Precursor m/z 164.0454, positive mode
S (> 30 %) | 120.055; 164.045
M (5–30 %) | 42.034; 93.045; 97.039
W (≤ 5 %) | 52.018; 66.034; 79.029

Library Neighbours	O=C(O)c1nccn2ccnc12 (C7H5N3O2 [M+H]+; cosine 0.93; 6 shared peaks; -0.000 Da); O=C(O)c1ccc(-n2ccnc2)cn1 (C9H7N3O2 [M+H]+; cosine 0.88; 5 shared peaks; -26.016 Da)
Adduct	[M+H]+
Formula	C7H5N3O2
Precursor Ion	C7H6N3O2+
Smiles	O=C(O)c1cnc2cccnn12
Instrument	Orbitrap ID-X, MSn scans merged into one pseudo-MS2
Collision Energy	NCE 20/30/40/60 merged
